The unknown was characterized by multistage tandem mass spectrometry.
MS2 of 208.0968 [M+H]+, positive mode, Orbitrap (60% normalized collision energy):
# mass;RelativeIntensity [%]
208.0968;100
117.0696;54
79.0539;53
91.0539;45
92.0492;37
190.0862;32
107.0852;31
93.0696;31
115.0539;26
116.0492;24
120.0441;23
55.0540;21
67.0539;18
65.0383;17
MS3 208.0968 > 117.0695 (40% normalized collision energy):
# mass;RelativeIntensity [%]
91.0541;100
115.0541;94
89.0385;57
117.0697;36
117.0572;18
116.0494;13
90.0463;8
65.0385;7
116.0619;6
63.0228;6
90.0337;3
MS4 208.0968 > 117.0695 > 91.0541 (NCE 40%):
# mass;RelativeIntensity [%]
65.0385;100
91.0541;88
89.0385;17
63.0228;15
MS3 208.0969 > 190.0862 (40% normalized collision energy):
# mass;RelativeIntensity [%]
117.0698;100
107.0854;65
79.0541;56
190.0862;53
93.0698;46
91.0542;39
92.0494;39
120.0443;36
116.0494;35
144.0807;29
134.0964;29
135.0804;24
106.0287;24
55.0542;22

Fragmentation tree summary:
C11H14NO3+ -(H2O)-> C11H12NO2+
Formula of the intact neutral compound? C11H13NO3
Annotated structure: O=C(O)c1cc2c([nH]c1=O)CCCCC2
